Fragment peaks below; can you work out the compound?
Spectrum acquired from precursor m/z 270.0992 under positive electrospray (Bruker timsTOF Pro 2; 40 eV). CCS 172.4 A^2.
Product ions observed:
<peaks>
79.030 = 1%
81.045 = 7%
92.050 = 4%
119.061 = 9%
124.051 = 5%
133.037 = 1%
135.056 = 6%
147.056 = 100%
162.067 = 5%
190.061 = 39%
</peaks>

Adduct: [M+H]+
Formula: C13H11N5O2
Smiles: O=C(NCc1ccc2[nH]c(=O)[nH]c2c1)c1cnccn1
Name: N-[(2-oxo-2,3-dihydro-1H-1,3-benzodiazol-5-yl)methyl]pyrazine-2-carboxamide
